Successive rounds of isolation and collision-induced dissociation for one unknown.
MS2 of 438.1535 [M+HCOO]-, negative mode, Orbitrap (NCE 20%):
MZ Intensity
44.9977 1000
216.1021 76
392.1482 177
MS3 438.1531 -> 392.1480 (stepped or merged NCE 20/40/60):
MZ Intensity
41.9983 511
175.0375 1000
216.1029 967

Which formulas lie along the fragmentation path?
C22H23F3NO5- -(CH2O2)-> C21H21F3NO3-
Q: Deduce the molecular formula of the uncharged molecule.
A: C21H22F3NO3
Q: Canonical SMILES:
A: O=C(Cc1ccc(OC(F)(F)F)cc1)NC1CCC(O)(c2ccccc2)CC1
